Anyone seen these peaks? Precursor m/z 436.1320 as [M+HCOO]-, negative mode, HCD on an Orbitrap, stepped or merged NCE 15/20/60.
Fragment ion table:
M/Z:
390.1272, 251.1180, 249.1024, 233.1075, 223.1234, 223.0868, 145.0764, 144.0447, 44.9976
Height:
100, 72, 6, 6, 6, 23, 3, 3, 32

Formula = C22H21N3O2S
Fragments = 390.1272 C22H20N3O2S-, 251.1180 C16H15N2O-, 223.0868 C14H11N2O-
Smiles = c1(NC(=O)NCc2cccs2)ccc2c(c1)N(C(=O)c1ccccc1)CCC2
